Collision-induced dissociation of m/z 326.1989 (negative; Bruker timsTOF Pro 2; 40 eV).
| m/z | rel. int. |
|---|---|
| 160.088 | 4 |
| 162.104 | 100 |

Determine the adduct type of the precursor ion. [M-H]-. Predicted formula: C18H25N5O. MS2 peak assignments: 162.104 C9H12N3-, 160.088 C9H10N3-. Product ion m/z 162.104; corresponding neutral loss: C9H12N2O. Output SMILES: C1CCCc2c(ncnc2NCC2CCOC2c2ccnn2C)C1.
